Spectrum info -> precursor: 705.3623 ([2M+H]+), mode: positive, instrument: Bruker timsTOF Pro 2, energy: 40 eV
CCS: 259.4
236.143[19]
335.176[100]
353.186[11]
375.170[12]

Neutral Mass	352.1787
Formula	C21H24N2O3
Smiles	CCc1ccccc1N1CC(C(=O)NCc2cccc(CO)c2)CC1=O
